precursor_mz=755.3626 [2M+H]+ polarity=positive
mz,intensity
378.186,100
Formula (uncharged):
C19H27N3O3S
Which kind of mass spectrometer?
Bruker timsTOF Pro 2
Collision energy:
20 eV
Collision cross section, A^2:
265.7
